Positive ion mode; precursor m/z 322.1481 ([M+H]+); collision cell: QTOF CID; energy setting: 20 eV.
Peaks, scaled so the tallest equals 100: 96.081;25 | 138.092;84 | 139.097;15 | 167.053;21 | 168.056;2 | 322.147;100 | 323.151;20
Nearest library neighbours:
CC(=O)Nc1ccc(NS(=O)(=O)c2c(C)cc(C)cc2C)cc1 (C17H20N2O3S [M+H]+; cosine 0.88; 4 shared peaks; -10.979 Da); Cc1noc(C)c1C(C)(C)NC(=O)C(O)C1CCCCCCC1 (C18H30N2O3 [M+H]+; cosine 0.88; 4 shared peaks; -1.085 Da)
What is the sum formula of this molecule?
C17H23NO3S
Write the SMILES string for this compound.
CC(C)c1ccc(S(=O)(=O)Cc2ncc(C(C)(C)C)o2)cc1
Structure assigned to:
5-tert-butyl-2-{[4-(propan-2-yl)benzenesulfonyl]methyl}-1,3-oxazole
